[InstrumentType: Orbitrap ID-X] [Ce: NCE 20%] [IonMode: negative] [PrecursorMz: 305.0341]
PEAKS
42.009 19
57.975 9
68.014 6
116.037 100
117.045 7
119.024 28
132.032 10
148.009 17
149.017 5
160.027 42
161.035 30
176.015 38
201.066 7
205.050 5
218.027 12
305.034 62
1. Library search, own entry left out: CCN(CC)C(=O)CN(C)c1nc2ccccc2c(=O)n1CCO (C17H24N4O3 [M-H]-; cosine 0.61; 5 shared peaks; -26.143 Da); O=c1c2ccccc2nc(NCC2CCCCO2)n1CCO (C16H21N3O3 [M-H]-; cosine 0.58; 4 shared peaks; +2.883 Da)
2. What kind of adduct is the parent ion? [M-H]-
3. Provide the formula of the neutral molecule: C12H10N4O4S
4. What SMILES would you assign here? O=C(O)c1ccc(-n2nnnc2SC2CCOC2=O)cc1
